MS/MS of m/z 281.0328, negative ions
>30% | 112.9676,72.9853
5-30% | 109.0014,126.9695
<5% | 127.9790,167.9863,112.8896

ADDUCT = [M-H]-
FORMULA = C8H9F3N4O2S
SMILES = O=C(Nc1nnc(C(F)(F)F)s1)NC1CC(O)C1
INSTRUMENT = Bruker timsTOF Pro 2
COLLISION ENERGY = 60 eV
CCS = 153.2
